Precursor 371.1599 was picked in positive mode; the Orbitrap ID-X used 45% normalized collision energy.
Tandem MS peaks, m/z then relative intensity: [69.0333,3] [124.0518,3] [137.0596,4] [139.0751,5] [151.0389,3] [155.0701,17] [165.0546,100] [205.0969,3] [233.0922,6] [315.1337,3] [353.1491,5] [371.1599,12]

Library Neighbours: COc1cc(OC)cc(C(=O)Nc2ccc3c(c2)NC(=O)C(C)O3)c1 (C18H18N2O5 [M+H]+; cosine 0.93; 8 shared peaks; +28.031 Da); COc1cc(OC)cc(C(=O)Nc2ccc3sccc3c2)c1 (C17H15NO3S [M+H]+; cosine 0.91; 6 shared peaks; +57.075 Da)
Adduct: [M+H]+
Candidate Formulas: C20H22N2O5 (-0.7 ppm), C12H26N4O7S (+1.1 ppm), C17H23FN2O6 (-3.8 ppm); 40 CHNOPSFCl formulas within 5 ppm
Formula: C20H22N2O5
Precursor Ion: C20H23N2O5+
Fragments: 353.1491 C20H21N2O4+; 233.0922 C12H13N2O3+; 165.0546 C9H9O3+
Smiles: COc1cc(OC)cc(C(=O)Nc2ccc(N3CCCC3=O)c(OC)c2)c1
